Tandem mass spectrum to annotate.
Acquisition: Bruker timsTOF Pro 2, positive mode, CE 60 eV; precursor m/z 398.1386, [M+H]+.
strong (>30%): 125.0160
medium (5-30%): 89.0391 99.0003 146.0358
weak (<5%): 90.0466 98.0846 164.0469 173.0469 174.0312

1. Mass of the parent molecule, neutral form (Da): 397.1306
2. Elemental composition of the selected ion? C20H21ClN5O2+
3. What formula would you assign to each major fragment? 125.0160 C7H6Cl+, 89.0391 C7H5+
4. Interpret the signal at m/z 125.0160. C7H6Cl+
5. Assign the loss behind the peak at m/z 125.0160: C13H15N5O2
6. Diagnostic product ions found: 125.0160 = chlorobenzyl
7. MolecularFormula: C20H20ClN5O2
8. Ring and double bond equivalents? 13
9. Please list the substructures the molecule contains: amide, tertiary amine, benzene ring, pyridine, pyrimidine, aryl chloride
10. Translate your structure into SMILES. C1CCN(Cc2ccc(Cl)cc2)CCN1C(=O)c1cc2c(=O)[nH]cnc2cn1
11. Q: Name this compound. 6-{4-[(4-chlorophenyl)methyl]-1,4-diazepane-1-carbonyl}-3H,4H-pyrido[3,4-d]pyrimidin-4-one
